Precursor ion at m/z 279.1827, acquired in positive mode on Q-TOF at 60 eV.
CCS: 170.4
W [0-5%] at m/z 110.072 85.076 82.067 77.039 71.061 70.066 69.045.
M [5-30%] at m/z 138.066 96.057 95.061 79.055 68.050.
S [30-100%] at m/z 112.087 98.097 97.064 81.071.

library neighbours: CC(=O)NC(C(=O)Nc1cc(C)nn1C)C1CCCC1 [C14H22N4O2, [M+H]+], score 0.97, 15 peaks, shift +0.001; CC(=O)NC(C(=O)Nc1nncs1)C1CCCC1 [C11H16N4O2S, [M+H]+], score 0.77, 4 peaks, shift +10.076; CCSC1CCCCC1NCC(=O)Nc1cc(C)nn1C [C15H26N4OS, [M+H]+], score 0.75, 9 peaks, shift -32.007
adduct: [M+H-H2O]+
neutral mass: 296.1848
candidate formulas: C13H29ClN2O3 (-2.3 ppm), C14H24N4O3 (+3.9 ppm), C9H22F2N8O (-8.4 ppm); 14 CHNOPSFCl formulas within 10 ppm
formula: C14H24N4O3
fragments: 112.087 C5H10N3+; 98.097 C6H12N+; 97.064 C6H9O+
smiles: O=C(CN1CCCC(N2CCNC2=O)C1)N1CCOCC1
